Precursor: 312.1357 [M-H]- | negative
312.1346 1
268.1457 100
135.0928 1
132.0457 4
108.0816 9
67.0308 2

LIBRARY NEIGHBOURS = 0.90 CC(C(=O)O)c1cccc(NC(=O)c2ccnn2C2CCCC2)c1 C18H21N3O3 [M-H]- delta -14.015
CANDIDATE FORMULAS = C9H21ClFN7O2 (+0.2 ppm), C17H19N3O3 (+1.1 ppm), C14H23ClF3NO (+3.0 ppm); 35 CHNOPSFCl formulas within 10 ppm
FORMULA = C17H19N3O3
PRECURSOR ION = C17H18N3O3-
FRAGMENTS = 268.1457 C16H18N3O-; 132.0457 C8H6NO-; 108.0816 C7H10N-
GROUPS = carboxylic acid; amide; benzene ring; pyrazole
SMILES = O=C(O)Cc1cccc(NC(=O)c2ccnn2CC2CCC2)c1
INSTRUMENT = Bruker timsTOF Pro 2
COLLISION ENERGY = 20/40/60 eV combined
CCS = 178.0
